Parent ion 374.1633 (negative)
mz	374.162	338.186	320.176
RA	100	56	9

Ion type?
[M+Cl]-
Neutral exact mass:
339.1947
Formula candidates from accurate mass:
C12H29N5O4S (-0.4 ppm), C20H25N3O2 (-2.3 ppm), C11H27FN7O2P (-2.6 ppm), C12H27ClFN7O (-3.1 ppm), C14H30ClN3O4 (+4.2 ppm); 14 CHNOPSFCl formulas within 5 ppm
Assigned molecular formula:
C20H25N3O2
Fragment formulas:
338.186 C20H24N3O2-; 320.176 C20H22N3O-
Instrument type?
Orbitrap ID-X
CE:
NCE 15/20/60 merged
